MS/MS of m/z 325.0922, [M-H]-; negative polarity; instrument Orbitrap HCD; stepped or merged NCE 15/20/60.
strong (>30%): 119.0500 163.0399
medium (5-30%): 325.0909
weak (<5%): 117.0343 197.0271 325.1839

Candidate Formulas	C9H19FN6O2S2 (-0.1 ppm), C13H20F2O5S (-1.5 ppm), C15H18O8 (-2.1 ppm), C9H14ClF3N8 (+3.9 ppm), C16H22O3S2 (-4.8 ppm); 32 CHNOPSFCl formulas within 5 ppm
Formula	C15H18O8
Rdbe	7
Class	Hydroxycinnamic acids and derivatives
Groups	ester, phenol, alcohol, glycoside, benzene ring
Smiles	O=C(C=Cc1ccccc1O)OC1OC(CO)C(O)C(O)C1O
